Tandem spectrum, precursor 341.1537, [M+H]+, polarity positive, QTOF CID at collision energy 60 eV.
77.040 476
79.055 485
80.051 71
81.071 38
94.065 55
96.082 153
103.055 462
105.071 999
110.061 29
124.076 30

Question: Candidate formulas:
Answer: C16H22ClFN4O (-0.6 ppm), C16H24N2O4S (+2.2 ppm), C21H21FO3 (-3.1 ppm), C14H26FO6P (+3.9 ppm), C12H24N2O9 (-5.2 ppm); 60 CHNOPSFCl formulas within 10 ppm
Question: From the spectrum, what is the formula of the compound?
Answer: C16H24N2O4S
Question: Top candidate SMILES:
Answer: C(C(=O)NC)C1(O)CCCN(S(=O)(=O)c2ccccc2CC)C1
